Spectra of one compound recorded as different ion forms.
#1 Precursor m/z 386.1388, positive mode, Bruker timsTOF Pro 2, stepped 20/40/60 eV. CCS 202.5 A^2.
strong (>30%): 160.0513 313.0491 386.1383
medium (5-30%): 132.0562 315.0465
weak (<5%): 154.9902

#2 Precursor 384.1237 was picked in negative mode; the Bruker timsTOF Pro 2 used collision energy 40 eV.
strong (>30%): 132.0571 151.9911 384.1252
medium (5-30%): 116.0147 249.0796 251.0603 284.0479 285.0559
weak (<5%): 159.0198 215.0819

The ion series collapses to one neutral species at 385.1315 from 386.1388 as [M+H]+, 385.1310 from 384.1237 as [M-H]-.
1. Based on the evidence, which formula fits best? C19H20ClN5O2
2. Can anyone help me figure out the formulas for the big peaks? from the [M+H]+ precursor, 313.0491 C15H10ClN4O2+, 160.0513 C8H6N3O+, 132.0562 C7H6N3+
3. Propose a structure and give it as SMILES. CC(C)CNC(=O)c1ccc(NC(=O)c2cnc3c(cnn3C)c2)cc1Cl
